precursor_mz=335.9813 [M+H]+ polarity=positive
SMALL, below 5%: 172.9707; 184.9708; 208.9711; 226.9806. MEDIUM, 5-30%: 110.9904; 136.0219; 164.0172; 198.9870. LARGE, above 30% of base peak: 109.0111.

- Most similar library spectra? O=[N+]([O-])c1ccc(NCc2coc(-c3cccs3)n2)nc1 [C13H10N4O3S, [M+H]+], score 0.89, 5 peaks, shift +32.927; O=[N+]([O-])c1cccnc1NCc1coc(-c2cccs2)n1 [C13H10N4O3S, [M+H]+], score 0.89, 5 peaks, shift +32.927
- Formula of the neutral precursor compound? C13H10BrN3OS
- Major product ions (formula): 164.0172 C8H6NOS+; 136.0219 C7H6NS+
- Resolved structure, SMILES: Brc1cccnc1NCc1coc(-c2cccs2)n1
- MS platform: Bruker timsTOF Pro 2
- Energy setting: 40 eV
- CCS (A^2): 161.9
